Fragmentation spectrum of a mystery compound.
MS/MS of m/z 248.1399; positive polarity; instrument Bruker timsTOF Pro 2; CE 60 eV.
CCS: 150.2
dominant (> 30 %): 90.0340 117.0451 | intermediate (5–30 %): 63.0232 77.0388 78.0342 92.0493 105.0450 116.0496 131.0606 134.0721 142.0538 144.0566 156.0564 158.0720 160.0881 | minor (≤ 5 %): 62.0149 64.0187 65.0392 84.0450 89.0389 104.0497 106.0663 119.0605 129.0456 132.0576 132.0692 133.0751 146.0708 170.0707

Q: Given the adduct [M+H]+, what is the neutral mass? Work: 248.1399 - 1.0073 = 247.1326 Da.
Within 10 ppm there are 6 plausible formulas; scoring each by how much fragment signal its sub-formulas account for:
C13H17N3O2 +2.2 ppm, 94%
C10H18FN3O3 -2.4 ppm, 9%
C11H22NO3P -4.5 ppm, 15%
C12H22ClNO2 -5.2 ppm, 5%
C8H18ClN7 +5.7 ppm, 6%
Selected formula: C13H17N3O2 (error +2.2 ppm, RDBE 7).
Going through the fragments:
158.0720 C9H8N3+, loss of C4H10O2
156.0564 C9H6N3+, loss of C4H12O2
144.0566 C8H6N3+, loss of C5H12O2
117.0451 C7H5N2+, loss of C6H13NO2
90.0340 C6H4N+, loss of C7H14N2O2
Substructures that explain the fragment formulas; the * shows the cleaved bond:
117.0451 *c1nc(C#N)ccc1C
90.0340 *c1ccc(C)c(*)n1
We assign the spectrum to 6-[2-(methoxymethyl)morpholin-4-yl]-5-methylpyridine-2-carbonitrile, formula C13H17N3O2, SMILES COCC1CN(c2nc(C#N)ccc2C)CCO1.
